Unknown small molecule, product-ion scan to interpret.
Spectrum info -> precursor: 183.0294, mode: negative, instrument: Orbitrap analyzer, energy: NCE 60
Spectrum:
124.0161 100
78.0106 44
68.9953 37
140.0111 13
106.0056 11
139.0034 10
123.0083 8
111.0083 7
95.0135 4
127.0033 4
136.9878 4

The [M-H]- assignment implies a neutral mass of 183.0294 + 1.0073 = 184.0367 Da.
Mass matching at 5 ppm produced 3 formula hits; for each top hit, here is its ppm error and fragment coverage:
C6H10F2O2S -1.5 ppm, 60%
C8H8O5 -2.7 ppm, 85%
C9H9FOS +4.7 ppm, 18%
Note: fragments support C8H8O5 best. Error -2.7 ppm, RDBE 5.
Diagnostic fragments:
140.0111 C6H4O4-, loss of C2H3O
139.0034 C6H3O4-, loss of C2H4O
124.0161 C6H4O3-, loss of C2H3O2
123.0083 C6H3O3-, loss of C2H4O2
106.0056 C6H2O2-, loss of C2H5O3
95.0135 C5H3O2-, loss of C3H4O3
78.0106 C5H2O-, loss of C3H5O4
The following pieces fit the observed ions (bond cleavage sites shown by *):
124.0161 *c1cc(O)c(O)c(O)c1
123.0083 *c1cc(O)c(O)c(O)c1
Chemical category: Benzene and substituted derivatives / Benzoic acids and derivatives
In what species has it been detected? Haematoxylum campechianum, Paeonia emodi, Galphimia glauca, among others
Answer: Methyl gallate; C8H8O5; COC(=O)c1cc(O)c(O)c(O)c1
